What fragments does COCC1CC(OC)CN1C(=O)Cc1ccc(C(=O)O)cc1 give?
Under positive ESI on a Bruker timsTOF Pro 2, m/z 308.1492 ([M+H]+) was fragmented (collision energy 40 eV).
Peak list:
<peaks>
77.039 / 3 [C6H5+];
80.050 / 6 [C5H6N+];
82.066 / 58 [C5H8N+];
107.050 / 36 [C7H7O+];
114.092 / 65 [C6H12NO+];
135.045 / 100 [C8H7O2+];
146.119 / 9 [C7H16NO2+];
176.073 / 2 [C10H10NO2+];
276.124 / 41 [C15H18NO4+]
</peaks>
